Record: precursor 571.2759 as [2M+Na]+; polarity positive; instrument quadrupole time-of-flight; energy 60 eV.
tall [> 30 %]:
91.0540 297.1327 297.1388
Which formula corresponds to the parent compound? C14H18N4O2
What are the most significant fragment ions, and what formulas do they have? 297.1327 C14H18N4NaO2+; 91.0540 C7H7+
Detected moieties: primary amine; pyridine
Molecular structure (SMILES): c1ccnc(-c2noc(C3OCCC3CN)n2)c1CC
